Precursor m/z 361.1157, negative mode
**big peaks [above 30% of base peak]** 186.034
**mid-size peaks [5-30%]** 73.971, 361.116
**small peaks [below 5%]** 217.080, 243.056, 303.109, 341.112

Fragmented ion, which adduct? [M-H]-. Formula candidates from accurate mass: C14H20F2N4O3S (+1.5 ppm), C9H23FN6O4S2 (+6.5 ppm), C21H24Cl2O (+7.1 ppm); 107 CHNOPSFCl formulas within 10 ppm. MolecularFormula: C14H20F2N4O3S. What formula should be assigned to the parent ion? C14H19F2N4O3S-. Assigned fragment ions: 186.034 C6H8N3O2S-. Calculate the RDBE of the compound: 6. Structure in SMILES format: O=C(COc1nsnc1N1CCOCC1)NCC1CCCC1(F)F. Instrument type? Bruker timsTOF Pro 2. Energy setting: stepped 20/40/60 eV. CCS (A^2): 179.4.
